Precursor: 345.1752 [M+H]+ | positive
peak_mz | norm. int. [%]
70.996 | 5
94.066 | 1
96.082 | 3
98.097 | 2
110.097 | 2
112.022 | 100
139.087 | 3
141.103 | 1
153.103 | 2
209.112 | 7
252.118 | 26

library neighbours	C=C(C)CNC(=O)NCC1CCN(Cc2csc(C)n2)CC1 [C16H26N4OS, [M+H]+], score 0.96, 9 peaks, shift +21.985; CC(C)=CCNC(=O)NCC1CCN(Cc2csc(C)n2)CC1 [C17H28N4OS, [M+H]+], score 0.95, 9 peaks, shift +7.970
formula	C18H24N4OS
fragments	252.118 C12H18N3OS+, 209.112 C11H17N2S+, 139.087 C7H11N2O+, 112.022 C5H6NS+
smiles	Cc1nc(CN2CCC(CNC(=O)Nc3ccccc3)CC2)cs1
instrument	Bruker timsTOF Pro 2
collision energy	40 eV
ccs	185.2
